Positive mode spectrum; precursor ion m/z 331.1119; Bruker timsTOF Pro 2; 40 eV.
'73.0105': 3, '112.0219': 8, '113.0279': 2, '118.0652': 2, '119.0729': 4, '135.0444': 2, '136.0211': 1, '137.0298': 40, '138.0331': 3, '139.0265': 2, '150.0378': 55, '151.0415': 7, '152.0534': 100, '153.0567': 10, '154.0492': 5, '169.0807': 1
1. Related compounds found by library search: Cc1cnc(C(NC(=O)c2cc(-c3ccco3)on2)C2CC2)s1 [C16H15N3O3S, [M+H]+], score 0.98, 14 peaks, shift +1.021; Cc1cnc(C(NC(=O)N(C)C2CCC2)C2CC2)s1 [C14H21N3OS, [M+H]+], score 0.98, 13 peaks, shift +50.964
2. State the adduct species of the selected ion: [M+H]+
3. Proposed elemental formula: C17H18N2O3S
4. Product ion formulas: 152.0534 C8H10NS+; 150.0378 C8H8NS+; 137.0298 C7H7NS+; 119.0729 C8H9N+; 112.0219 C5H6NS+
5. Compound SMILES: Cc1cnc(C(NC(=O)Cc2ccc(C(=O)O)cc2)C2CC2)s1
